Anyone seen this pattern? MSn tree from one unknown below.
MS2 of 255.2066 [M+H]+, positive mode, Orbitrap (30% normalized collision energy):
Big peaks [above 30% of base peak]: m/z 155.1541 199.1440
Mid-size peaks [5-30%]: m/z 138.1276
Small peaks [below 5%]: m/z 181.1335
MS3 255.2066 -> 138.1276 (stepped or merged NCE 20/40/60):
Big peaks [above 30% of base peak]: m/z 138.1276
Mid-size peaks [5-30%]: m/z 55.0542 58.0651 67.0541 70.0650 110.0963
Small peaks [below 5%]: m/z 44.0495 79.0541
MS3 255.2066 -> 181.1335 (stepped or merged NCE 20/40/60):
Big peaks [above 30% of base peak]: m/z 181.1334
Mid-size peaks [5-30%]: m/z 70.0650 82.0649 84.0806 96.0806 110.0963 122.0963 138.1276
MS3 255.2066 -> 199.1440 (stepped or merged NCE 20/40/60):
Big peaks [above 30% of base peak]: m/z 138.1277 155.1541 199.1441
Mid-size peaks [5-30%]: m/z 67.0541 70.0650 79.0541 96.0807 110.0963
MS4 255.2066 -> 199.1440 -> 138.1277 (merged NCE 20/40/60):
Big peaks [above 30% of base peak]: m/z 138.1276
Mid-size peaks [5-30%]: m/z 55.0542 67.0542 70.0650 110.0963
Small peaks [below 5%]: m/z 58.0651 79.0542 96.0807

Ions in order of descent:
C14H27N2O2+ -(C5H11NO2)-> C9H16N+
C14H27N2O2+ -(C4H10O)-> C10H17N2O+
C14H27N2O2+ -(C4H8)-> C10H19N2O2+ -(CH3NO2)-> C9H16N+
Q: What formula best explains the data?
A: C14H26N2O2
Q: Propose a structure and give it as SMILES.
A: CC(C)(C)OC(=O)N1CCCCC12CCCNC2
